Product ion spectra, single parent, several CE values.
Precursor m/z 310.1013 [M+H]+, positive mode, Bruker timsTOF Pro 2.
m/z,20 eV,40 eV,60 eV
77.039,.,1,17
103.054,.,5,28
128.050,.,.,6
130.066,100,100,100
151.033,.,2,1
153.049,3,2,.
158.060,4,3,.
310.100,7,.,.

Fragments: 130.066 C9H8N+, 77.039 C6H5+
Formula: C17H15N3OS
Smiles: C(C(=O)Nc1sc(C)c(C)c1C#N)c1c[nH]c2ccccc12
